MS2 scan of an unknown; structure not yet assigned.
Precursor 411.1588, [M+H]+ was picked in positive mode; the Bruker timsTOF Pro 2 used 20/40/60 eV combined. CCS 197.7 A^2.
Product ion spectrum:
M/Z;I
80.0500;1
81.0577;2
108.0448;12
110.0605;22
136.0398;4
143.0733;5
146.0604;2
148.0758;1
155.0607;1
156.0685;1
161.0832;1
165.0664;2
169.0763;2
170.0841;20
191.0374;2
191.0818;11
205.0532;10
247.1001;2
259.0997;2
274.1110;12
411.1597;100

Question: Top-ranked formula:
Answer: C22H23ClN4O2
Question: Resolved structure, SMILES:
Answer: Cn1c(C(=O)N2Cc3cnn(-c4ccccc4Cl)c3CC(C)(C)C2)cccc1=O
